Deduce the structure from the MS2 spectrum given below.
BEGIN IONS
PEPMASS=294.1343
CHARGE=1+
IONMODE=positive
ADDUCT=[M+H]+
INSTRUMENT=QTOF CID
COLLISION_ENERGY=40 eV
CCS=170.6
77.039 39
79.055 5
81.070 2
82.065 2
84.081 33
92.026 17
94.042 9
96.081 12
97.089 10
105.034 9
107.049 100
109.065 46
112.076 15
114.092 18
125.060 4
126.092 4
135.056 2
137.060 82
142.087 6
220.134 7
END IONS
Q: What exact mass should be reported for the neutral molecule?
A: 293.1263
Q: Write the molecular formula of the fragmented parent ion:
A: C15H20NO5+
Q: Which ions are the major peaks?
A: 137.060 C8H9O2+, 109.065 C7H9O+, 107.049 C7H7O+, 84.081 C5H10N+, 77.039 C6H5+
Q: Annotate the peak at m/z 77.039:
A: C6H5+
Q: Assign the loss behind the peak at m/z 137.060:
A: C7H11NO3
Q: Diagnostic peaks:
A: 77.039 = phenyl
Q: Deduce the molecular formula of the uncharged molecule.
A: C15H19NO5
Q: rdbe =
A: 7
Q: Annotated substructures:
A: carboxylic acid, amide, methoxy, benzene ring, pyrrolidine
Q: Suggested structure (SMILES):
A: COc1cccc(OCC(=O)N2CCCC2(C)C(=O)O)c1
